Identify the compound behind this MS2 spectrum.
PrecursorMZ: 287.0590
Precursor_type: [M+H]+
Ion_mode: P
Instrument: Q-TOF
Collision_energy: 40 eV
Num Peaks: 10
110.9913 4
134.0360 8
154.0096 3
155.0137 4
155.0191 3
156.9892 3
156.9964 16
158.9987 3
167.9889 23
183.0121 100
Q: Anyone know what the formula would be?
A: C12H14O6S
Q: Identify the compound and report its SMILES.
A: O=S(=O)(CCC(=O)OC)c1ccc2c(c1)OCCO2
